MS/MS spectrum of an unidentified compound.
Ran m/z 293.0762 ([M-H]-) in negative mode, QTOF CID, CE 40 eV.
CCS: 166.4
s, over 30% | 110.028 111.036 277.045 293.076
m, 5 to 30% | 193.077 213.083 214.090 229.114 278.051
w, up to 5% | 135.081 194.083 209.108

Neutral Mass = 294.0838
Precursor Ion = C14H14FN2O2S-
Fragments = 277.045 C13H10FN2O2S-, 111.036 C5H4FN2-
Formula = C14H15FN2O2S
Rdbe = 8
Groups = sulfonamide; benzene ring; pyridine; aryl fluoride
Smiles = CC(C)c1cccc(S(=O)(=O)Nc2ccncc2F)c1
